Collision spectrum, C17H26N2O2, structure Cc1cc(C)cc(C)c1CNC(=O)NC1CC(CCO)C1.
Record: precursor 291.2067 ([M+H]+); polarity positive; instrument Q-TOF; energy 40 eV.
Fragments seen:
+++ (30-100%)	133.102 [C10H13+]
++ (5-30%)	81.071 [C6H9+]	105.071 [C8H9+]
+ (0-5%)	79.055 [C6H7+]	91.055 [C7H7+]	117.071 [C9H9+]	118.078 [C9H10+]	131.086 [C10H11+]
